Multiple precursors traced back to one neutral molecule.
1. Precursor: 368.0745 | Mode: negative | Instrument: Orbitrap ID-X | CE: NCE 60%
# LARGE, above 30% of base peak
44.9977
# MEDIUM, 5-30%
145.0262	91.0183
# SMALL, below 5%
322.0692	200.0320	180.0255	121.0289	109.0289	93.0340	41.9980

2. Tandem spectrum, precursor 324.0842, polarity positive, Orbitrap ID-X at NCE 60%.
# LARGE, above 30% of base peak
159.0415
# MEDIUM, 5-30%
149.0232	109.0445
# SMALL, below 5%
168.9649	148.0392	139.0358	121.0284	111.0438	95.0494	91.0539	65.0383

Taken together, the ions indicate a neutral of 323.0763 from 368.0745 as [M+HCOO]-, 323.0769 from 324.0842 as [M+H]+.
- Molecular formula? C16H12F3NO3
- Identify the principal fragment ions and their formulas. from the [M+HCOO]- precursor, 145.0262 C7H4F3-, 109.0289 C6H5O2-, 93.0340 C6H5O-, 91.0183 C6H3O-, 44.9977 CHO2-
- Elucidated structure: O=C(NCc1cccc(C(F)(F)F)c1)c1ccc2c(c1)OCO2
